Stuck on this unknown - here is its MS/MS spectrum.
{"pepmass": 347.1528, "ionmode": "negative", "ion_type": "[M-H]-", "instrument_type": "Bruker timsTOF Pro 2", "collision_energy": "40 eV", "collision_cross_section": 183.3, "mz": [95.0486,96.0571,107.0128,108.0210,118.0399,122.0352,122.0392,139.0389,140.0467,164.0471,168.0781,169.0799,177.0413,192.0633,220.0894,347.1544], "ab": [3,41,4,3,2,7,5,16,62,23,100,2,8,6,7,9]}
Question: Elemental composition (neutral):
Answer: C17H21FN4O3
Question: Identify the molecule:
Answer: ethyl 5-(2-{[(4-fluorophenyl)methyl](methyl)amino}acetamido)-1-methyl-1H-pyrazole-4-carboxylate
Question: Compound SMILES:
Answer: CCOC(=O)c1cnn(C)c1NC(=O)CN(C)Cc1ccc(F)cc1
